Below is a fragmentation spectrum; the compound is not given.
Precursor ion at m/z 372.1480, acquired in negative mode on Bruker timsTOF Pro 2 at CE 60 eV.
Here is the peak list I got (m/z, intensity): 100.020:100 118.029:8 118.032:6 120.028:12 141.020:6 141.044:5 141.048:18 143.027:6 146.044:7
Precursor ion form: [M+HCOO]-. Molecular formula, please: C17H18FN5O. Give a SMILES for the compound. CN(C)c1ccc(CNC(=O)NCc2ccc(C#N)cc2F)cn1.
